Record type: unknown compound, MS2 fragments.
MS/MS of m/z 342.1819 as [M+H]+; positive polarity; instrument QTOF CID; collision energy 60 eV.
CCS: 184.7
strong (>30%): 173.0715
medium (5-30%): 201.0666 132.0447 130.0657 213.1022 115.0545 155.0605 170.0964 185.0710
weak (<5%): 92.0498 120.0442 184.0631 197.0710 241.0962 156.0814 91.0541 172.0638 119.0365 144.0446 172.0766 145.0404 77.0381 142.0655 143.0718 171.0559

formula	C19H23N3O3
name	3-cyclopropyl-2-[3-(2-methylmorpholin-4-yl)-3-oxopropyl]-3,4-dihydroquinazolin-4-one
smiles	CC1CN(C(=O)CCc2nc3ccccc3c(=O)n2C2CC2)CCO1
